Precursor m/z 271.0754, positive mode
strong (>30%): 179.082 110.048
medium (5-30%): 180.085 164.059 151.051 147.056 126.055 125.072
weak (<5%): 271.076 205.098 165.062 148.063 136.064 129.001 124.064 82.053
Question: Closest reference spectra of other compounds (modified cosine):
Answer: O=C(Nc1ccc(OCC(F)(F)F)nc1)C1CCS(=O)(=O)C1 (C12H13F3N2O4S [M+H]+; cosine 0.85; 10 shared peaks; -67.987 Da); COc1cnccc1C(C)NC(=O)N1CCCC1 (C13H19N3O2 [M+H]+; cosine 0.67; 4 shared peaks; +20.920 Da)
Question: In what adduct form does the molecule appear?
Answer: [M+H]+
Question: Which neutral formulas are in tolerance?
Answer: C11H11F5O2 (+0.8 ppm), C11H14N2O4S (+2.6 ppm), C10H17F2O2PS (+9.7 ppm); 38 CHNOPSFCl formulas within 10 ppm
Question: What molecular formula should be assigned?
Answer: C11H14N2O4S
Question: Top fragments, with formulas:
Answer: 179.082 C9H11N2O2+; 164.059 C8H8N2O2+; 147.056 C8H7N2O+; 125.072 C6H9N2O+; 110.048 C5H6N2O+
Question: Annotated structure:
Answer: COc1ccc(NC(=O)C2CCS(=O)(=O)C2)cn1
Question: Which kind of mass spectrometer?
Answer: Bruker timsTOF Pro 2
Question: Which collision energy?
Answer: 40 eV
Question: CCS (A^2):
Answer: 159.7
